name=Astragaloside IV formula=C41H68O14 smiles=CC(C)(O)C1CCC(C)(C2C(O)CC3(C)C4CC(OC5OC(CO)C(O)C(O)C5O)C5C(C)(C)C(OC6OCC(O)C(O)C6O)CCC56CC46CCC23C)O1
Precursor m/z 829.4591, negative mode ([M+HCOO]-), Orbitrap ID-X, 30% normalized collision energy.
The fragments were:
161.045,68[C6H9O5-]  119.034,78[C4H7O4-]  113.024,53[C5H5O3-]  101.024,98[C4H5O3-]  89.024,100[C3H5O3-]  71.013,49[C3H3O2-]
